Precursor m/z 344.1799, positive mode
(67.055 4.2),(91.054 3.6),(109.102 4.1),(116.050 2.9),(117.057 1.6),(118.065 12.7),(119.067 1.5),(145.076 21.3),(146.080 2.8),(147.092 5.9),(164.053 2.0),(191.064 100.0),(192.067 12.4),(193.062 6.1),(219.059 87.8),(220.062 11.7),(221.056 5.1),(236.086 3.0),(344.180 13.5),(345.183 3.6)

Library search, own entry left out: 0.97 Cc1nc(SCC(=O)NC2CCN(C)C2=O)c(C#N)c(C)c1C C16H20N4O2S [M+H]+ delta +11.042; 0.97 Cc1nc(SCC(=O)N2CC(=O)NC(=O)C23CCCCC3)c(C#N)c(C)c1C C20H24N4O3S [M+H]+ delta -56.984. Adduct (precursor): [M+H]+. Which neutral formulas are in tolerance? C13H24F3N3O4 (+2.1 ppm), C19H25N3OS (+2.3 ppm), C9H26FN9S2 (-3.0 ppm), C11H24ClF2N7O (+8.0 ppm); 43 CHNOPSFCl formulas within 10 ppm. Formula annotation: C19H25N3OS. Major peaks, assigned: 219.059 C11H11N2OS+, 191.064 C10H11N2S+, 147.092 C9H11N2+, 145.076 C9H9N2+, 118.065 C8H8N+, 109.102 C8H13+, 91.054 C7H7+, 67.055 C5H7+. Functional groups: amide; nitrile; thioether; pyridine. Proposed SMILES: Cc1nc(SCC(=O)NCCC2=CCCCC2)c(C#N)c(C)c1C. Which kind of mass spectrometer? Bruker timsTOF Pro 2. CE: 20/40/60 eV combined. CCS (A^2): 190.7.
